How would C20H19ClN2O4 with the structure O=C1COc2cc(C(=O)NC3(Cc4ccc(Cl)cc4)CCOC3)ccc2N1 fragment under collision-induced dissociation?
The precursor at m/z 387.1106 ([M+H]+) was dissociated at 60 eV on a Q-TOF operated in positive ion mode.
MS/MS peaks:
[92.050,27] = C6H6N+
[94.066,14] = C6H8N+
[106.029,28] = C6H4NO+
[120.045,21] = C7H6NO+
[125.016,67] = C7H6Cl+
[142.079,13] = C11H10+
[148.040,72] = C8H6NO2+
[150.055,15] = C8H8NO2+
[176.035,100] = C9H6NO3+
